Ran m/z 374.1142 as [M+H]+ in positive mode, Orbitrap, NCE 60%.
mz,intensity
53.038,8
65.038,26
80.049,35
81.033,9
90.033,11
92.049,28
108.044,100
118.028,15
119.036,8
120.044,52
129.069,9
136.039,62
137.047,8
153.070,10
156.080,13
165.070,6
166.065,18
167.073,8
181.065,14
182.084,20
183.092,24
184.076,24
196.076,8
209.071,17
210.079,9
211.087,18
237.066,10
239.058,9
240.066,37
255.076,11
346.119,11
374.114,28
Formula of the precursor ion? C21H16N3O4+
Formula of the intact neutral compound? C21H15N3O4
Total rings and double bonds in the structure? 16
Assigned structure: O=C(O)c1ccc(-n2nc(-c3ccccc3O)nc2-c2ccccc2O)cc1
Identify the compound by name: Deferasirox
